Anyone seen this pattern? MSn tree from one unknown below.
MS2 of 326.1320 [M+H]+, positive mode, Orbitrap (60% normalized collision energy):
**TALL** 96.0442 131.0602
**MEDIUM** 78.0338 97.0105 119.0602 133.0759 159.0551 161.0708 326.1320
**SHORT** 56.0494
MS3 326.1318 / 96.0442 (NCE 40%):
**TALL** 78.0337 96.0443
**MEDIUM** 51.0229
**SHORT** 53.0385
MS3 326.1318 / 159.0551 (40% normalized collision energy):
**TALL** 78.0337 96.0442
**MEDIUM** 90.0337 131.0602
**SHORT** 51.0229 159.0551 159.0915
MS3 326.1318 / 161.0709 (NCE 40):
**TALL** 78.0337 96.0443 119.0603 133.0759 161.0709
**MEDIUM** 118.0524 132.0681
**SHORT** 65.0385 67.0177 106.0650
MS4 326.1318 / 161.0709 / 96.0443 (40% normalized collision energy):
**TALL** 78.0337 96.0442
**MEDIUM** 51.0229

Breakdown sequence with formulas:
C18H20N3OS+, minus C13H14N2S gives C5H6NO+
C18H20N3OS+, minus C9H13NS gives C9H7N2O+
C18H20N3OS+, minus C9H11NS gives C9H9N2O+, minus C4H3N gives C5H6NO+
What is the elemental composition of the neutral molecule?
C18H19N3OS
2D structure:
Cc1nc2ccccn2c1C(=O)N1CCC(c2cccs2)CC1
